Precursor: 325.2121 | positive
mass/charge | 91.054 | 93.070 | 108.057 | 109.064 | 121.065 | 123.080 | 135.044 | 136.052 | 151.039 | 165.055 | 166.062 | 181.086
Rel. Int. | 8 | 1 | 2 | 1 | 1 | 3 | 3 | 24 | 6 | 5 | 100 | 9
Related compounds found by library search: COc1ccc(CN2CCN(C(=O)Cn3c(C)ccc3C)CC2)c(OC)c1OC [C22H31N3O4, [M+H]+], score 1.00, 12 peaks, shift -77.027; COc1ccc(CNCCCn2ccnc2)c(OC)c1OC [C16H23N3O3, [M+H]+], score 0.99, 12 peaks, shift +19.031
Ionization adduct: [M+H]+
Neutral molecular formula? C17H28N2O4
Identify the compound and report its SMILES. COc1ccc(CNCCCN2CCOCC2)c(OC)c1OC
What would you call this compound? N-[3-(4-morpholinyl)propyl]-N-(2,3,4-trimethoxybenzyl)amine
Instrument: Orbitrap ID-X
Collision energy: 60% (normalized)
